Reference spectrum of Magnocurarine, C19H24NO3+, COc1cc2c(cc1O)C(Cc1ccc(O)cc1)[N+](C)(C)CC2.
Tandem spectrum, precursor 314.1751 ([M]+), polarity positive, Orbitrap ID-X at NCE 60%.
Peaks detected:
58.0649 : 100% C3H8N+ | 107.0488 : 28% C7H7O+ | 143.0489 : 3% C10H7O+ | 121.0645 : 3% C8H9O+ | 115.0539 : 2% C9H7+ | 137.0594 : 2% C8H9O2+
